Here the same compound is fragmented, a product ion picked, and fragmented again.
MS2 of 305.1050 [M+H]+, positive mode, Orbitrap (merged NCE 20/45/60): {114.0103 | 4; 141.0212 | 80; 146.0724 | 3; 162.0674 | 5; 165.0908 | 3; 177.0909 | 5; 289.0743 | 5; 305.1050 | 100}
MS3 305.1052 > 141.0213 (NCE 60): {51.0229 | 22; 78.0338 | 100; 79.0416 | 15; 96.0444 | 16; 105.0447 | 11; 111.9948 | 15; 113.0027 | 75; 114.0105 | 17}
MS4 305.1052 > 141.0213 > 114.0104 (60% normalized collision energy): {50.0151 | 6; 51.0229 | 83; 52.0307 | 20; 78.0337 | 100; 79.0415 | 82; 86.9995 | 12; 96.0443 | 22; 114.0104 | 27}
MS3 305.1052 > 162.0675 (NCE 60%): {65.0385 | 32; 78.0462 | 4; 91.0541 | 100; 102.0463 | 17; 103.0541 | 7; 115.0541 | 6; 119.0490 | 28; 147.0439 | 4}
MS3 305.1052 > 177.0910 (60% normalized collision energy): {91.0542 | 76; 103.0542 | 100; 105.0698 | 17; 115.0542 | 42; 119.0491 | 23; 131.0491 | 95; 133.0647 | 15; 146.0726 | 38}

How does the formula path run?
C16H18ClN2O2+ -(C10H12O2)-> C6H6ClN2+ -(CHN)-> C5H5ClN+
C16H18ClN2O2+ -(C5H5ClN2)-> C11H13O2+
Formula: C16H17ClN2O2
Smiles: COc1cc2c(cc1OC)CN(c1ccncc1Cl)CC2
